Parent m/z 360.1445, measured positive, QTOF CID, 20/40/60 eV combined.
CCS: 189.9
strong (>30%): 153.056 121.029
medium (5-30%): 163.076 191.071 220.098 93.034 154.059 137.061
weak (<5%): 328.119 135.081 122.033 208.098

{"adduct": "[M+H]+", "formula": "C19H21NO6", "smiles": "COC(=O)c1cc(CNC(=O)C2COc3cc(OC)ccc3C2)oc1C"}
